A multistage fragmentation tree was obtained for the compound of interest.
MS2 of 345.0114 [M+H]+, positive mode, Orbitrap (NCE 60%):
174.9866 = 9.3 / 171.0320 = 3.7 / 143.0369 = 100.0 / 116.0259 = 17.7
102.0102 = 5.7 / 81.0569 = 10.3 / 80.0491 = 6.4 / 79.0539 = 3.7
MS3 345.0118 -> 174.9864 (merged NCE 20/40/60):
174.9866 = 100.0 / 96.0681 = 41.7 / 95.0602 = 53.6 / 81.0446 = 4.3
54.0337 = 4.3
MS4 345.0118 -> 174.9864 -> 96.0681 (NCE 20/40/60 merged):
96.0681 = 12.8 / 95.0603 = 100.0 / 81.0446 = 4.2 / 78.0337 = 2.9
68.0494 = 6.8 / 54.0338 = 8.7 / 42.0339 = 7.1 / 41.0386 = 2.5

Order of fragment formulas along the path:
C12H15BrClN4O+ -(C7H7ClN2O)-> C5H8BrN2+ -(Br)-> C5H8N2+
{"formula": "C12H14BrClN4O", "smiles": "Cc1nn(CC(=O)n2nc(C)c(Br)c2C)c(C)c1Cl"}
